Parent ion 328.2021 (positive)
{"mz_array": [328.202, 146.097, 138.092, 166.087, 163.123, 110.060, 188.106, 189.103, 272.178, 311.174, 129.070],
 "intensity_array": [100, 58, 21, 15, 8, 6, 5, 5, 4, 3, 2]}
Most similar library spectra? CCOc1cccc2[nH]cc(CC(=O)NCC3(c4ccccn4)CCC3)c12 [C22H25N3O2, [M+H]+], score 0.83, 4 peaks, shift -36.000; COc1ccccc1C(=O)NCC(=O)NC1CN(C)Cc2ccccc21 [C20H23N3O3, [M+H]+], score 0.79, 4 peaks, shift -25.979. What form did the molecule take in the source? [M+H]+. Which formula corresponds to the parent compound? C19H25N3O2. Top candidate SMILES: CCc1noc(CC)c1CC(=O)N1CC(N)C(c2ccccc2)C1. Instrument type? Bruker timsTOF Pro 2. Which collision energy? 20 eV. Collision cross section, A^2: 182.6.
